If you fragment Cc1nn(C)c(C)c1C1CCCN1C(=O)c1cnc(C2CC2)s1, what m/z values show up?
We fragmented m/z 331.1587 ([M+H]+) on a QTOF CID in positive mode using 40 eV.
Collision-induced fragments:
m/z,интенсивность,отнесение
97.0113,41,
124.0221,657,C6H6NS+
135.0925,20,C8H11N2+
152.0170,999,C7H6NOS+
163.1235,117,C10H15N2+
CCS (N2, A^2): 183.9
